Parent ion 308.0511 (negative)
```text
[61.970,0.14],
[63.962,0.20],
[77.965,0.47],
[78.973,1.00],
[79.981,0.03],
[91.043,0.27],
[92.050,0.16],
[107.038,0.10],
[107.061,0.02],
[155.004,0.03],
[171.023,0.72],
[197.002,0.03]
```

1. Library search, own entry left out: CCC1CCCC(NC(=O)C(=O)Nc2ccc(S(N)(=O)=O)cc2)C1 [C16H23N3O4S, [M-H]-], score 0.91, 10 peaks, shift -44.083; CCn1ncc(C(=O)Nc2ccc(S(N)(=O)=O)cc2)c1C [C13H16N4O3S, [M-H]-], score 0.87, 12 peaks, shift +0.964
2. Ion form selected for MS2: [M-H]-
3. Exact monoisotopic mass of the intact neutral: 309.0583
4. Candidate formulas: C13H12FN3O3S (+0.1 ppm), C16H8F5N (+2.2 ppm), C8H15F4N3OS2 (-2.9 ppm), C8H13ClFN7OS (+2.9 ppm), C10H10F3N3O5 (+3.6 ppm); 33 CHNOPSFCl formulas within 5 ppm
5. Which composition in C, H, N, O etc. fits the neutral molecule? C13H12FN3O3S
6. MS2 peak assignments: 171.023 C6H7N2O2S-; 92.050 C6H6N-; 91.043 C6H5N-; 79.981 H2NO2S-; 78.973 HNO2S-; 77.965 NO2S-; 63.962 O2S-; 61.970 NOS-
7. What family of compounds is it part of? Benzenesulfonamides
8. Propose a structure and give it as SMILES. NS(=O)(=O)c1ccc(NC(=O)Nc2ccc(F)cc2)cc1
9. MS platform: Orbitrap ID-X, MSn scans merged into one pseudo-MS2
10. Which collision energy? NCE 15/20/40/60 merged
